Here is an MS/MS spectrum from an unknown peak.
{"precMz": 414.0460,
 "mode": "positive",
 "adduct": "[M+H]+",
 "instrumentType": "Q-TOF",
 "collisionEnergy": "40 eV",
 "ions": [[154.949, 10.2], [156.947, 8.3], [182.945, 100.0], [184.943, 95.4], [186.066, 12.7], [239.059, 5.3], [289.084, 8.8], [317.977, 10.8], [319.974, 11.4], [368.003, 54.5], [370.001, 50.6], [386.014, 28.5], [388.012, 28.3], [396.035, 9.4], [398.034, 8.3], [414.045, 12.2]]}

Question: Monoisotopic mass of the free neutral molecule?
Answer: 413.0375
Question: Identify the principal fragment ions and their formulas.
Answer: 386.014 C17H13BrN3O3+; 368.003 C17H11BrN3O2+; 182.945 C7H4BrO+
Question: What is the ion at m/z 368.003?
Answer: C17H11BrN3O2+
Question: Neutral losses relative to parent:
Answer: C2H4 (ethylene) to 386.014; C2H6O (ethanol) to 368.003
Question: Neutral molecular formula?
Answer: C19H16BrN3O3
Question: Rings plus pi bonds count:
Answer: 13
Question: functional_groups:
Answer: ester; amide; benzene ring; imidazole; aryl bromide
Question: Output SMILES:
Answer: c1(C(=O)OCC)ccc(-n2ccnc2)c(NC(=O)c2cccc(Br)c2)c1
